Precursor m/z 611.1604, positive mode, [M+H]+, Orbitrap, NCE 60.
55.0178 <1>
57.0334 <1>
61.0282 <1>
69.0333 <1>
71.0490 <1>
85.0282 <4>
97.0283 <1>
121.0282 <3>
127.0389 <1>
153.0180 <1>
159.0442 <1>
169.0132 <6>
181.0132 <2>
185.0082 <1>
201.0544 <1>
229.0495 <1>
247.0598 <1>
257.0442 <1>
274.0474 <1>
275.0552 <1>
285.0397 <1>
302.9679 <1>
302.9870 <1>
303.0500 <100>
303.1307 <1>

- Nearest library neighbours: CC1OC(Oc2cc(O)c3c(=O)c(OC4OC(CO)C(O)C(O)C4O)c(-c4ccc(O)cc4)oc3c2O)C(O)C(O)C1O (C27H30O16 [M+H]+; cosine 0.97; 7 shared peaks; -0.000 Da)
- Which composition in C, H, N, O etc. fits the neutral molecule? C27H30O16
- Main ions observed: 303.0500 C15H11O7+; 169.0132 C7H5O5+; 121.0282 C7H5O2+; 85.0282 C4H5O2+
- Superclass/class: Phenylpropanoids and polyketides / Flavonoids
- Compound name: Rhodiosin
- Candidate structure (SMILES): c1(O)c(OC2OC(C)C(O)C(OC3OC(CO)C(O)C(O)C3O)C2O)cc(O)c2c(=O)c(O)c(-c3ccc(O)cc3)oc12
